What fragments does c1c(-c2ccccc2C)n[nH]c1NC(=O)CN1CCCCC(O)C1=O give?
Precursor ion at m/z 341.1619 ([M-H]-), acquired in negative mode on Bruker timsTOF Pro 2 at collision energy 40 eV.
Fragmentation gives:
(341.1625, 3)
(313.1682, 14)
(295.1574, 14)
(281.1407, 3)
(229.1101, 11)
(198.0682, 22)
(172.0878, 100)
CCS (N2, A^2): 190.0
